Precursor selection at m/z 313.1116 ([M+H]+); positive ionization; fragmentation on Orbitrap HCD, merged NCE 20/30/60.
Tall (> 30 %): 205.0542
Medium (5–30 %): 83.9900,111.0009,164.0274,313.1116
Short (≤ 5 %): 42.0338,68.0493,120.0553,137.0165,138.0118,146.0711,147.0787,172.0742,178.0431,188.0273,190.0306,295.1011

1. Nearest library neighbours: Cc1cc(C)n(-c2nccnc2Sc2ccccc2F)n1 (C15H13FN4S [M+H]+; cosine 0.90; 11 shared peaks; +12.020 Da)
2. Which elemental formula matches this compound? C16H16N4OS
3. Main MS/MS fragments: 295.1011 C16H15N4S+, 205.0542 C9H9N4S+, 111.0009 C4H3N2S+
4. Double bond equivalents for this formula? 11
5. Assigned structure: Cc1cc(C)n(-c2nccnc2Sc2ccc(OC)cc2)n1
